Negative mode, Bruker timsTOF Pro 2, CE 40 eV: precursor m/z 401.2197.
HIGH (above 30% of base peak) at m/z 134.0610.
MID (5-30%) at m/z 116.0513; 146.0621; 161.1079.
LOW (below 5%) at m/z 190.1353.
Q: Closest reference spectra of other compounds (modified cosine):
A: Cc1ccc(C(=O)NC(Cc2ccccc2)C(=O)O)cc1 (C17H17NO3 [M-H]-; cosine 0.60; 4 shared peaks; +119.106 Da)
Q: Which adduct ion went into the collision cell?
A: [M+HCOO]-
Q: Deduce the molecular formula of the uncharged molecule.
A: C20H28N4O2
Q: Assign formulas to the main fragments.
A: 161.1079 C10H13N2-, 146.0621 C9H8NO-, 134.0610 C8H8NO-
Q: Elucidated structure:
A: CCn1nccc1C1OCCCC1CNCCc1cccc(C(N)=O)c1
Q: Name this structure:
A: 3-[2-({[(2R,3S)-2-(1-ethyl-1H-pyrazol-5-yl)oxan-3-yl]methyl}amino)ethyl]benzamide
